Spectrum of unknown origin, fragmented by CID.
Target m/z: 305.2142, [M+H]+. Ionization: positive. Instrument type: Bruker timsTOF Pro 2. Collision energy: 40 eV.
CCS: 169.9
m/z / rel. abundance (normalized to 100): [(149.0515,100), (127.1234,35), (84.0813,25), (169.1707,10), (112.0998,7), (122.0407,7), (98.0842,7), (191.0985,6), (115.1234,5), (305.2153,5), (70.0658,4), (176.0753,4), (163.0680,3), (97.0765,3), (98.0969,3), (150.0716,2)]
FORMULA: C17H25FN4
SMILES: CCN1CCN(CC(C)CNc2ccc(F)cc2C#N)CC1
